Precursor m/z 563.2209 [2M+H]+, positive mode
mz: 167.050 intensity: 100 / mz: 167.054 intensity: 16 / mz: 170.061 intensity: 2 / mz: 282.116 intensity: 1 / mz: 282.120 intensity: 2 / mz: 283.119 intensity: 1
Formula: C14H16FNO4
Fragments: 167.050 C9H8FO2+
Smiles: COCc1cc(C(=O)N(CC(=O)O)C2CC2)ccc1F
Instrument: Bruker timsTOF Pro 2
Collision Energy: 40 eV
Ccs: 219.0
